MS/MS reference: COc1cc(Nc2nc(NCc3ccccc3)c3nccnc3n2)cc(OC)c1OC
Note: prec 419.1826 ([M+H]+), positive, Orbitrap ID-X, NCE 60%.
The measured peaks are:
91.0540  100
313.1047  9
267.0989  7
270.0860  5
357.1459  4
389.1360  3
239.1040  3
65.0384  3
361.1407  3
403.1520  2
236.0931  2
385.1409  2
285.1096  2
